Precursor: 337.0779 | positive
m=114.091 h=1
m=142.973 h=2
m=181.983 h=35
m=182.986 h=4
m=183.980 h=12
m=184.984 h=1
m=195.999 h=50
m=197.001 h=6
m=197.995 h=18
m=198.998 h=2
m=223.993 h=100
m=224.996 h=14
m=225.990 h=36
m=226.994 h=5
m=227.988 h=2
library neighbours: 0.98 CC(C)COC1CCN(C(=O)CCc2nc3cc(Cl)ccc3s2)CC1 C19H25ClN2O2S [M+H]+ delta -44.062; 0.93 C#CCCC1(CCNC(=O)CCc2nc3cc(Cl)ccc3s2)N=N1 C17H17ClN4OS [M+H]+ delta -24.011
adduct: [M+H]+
formula: C16H17ClN2O2S
fragments: 223.993 C10H7ClNOS+; 195.999 C9H7ClNS+; 181.983 C8H5ClNS+
smiles: O=C1CCC2(C(=O)NC3CCCC3)Sc3ccc(Cl)cc3N12
instrument: Bruker timsTOF Pro 2
collision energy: 40 eV
ccs: 176.5
